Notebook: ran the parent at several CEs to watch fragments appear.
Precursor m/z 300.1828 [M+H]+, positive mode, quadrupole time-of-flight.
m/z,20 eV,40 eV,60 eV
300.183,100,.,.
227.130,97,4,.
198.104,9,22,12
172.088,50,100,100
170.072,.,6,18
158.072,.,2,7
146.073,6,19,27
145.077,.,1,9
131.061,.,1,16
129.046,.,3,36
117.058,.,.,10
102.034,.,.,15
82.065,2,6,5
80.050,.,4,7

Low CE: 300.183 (C16H22N5O+) most intense. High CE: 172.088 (C10H10N3+) most intense.
1. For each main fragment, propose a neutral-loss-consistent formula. 227.130 C13H15N4+; 198.104 C12H12N3+; 172.088 C10H10N3+; 170.072 C10H8N3+; 146.073 C8H8N3+; 131.061 C8H7N2+; 129.046 C8H5N2+
2. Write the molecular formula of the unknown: C16H21N5O
3. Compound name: N-methyl-3-[4-(phthalazin-1-yl)piperazin-1-yl]propanamide
4. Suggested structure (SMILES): C(=O)(CCN1CCN(c2nncc3ccccc23)CC1)NC
